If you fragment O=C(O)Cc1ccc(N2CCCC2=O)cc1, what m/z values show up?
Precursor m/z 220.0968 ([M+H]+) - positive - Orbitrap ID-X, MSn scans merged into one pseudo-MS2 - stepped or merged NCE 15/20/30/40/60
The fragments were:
41.039 54
69.033 266
106.065 257
118.065 43
119.073 41
131.085 55
174.091 999
220.097 822
